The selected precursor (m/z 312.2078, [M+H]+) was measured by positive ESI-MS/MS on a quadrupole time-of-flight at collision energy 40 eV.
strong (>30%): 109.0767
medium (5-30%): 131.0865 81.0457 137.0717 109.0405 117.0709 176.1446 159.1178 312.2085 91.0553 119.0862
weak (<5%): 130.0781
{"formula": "C19H25N3O", "precursor_ion": "C19H26N3O+", "fragments": "137.0717 C7H9N2O+, 131.0865 C10H11+, 109.0767 C6H9N2+, 109.0405 C5H5N2O+, 81.0457 C4H5N2+", "groups": "amide; benzene ring; pyrrolidine; pyrazole", "smiles": "CCc1ccc(C2CCN(C(=O)Cc3cnn(CC)c3)C2)cc1"}
